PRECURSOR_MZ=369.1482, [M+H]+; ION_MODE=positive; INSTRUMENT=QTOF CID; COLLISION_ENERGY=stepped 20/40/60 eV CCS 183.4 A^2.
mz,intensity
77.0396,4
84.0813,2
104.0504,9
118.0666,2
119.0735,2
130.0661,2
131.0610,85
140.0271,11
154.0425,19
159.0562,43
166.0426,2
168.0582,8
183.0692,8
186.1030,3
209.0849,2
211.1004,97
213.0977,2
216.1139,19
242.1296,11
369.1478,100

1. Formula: C20H21ClN4O
2. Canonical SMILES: O=C(Cc1n[nH]c2ccccc12)N1CCCN(c2ccccc2Cl)CC1
